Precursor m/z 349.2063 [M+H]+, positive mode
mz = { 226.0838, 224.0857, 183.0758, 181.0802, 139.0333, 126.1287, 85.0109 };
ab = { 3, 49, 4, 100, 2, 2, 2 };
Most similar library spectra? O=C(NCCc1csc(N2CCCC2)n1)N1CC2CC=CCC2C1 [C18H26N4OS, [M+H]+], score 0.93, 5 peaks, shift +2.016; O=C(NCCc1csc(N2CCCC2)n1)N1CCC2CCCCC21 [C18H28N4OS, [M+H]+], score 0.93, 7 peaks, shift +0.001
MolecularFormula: C18H28N4OS
Fragment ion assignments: 224.0857 C10H14N3OS+; 181.0802 C9H13N2S+
What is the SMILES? O=C(NCCc1csc(N2CCCC2)n1)N1CCC2(CCCC2)C1
Which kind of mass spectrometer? Bruker timsTOF Pro 2
Energy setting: 40 eV
Collision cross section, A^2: 189.2
